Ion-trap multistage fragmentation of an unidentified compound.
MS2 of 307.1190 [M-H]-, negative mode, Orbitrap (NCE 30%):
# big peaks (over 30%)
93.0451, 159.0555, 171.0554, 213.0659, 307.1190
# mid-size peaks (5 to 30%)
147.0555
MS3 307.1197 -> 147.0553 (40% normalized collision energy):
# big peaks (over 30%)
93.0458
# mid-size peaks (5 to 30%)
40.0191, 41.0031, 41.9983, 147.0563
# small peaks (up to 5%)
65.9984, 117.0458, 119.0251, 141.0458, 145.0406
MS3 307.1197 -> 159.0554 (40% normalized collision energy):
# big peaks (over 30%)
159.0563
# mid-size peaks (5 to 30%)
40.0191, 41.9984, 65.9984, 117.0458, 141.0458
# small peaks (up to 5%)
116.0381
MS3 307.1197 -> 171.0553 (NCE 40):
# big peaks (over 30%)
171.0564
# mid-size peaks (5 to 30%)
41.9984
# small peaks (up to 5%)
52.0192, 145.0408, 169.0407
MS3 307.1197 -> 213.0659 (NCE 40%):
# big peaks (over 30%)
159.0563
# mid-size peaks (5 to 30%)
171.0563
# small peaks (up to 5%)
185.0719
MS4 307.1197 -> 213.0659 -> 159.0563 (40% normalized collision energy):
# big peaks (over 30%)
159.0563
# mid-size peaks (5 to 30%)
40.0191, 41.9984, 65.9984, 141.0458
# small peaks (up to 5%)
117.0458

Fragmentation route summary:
C17H15N4O2- -(C9H8N2O)-> C8H7N2O-
C17H15N4O2- -(C8H8N2O)-> C9H7N2O-
C17H15N4O2- -(C7H8N2O)-> C10H7N2O-
C17H15N4O2- -(C5H6N2)-> C12H9N2O2- -(C3H2O)-> C9H7N2O-
1. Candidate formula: C17H16N4O2
2. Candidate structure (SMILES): O=C(CCCc1nc(=O)c2ccccc2[nH]1)Nc1ccncc1
